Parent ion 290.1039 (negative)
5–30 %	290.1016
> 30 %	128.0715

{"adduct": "[M-H]-", "formula": "C15H17NO5", "precursor_ion": "C15H16NO5-", "fragments": "128.0715 C6H10NO2-", "smiles": "c1cc2c(cc1CC(=O)N1CCC(C(=O)O)CC1)OCO2", "instrument": "Bruker timsTOF Pro 2", "collision_energy": "20 eV", "ccs": "184.1"}
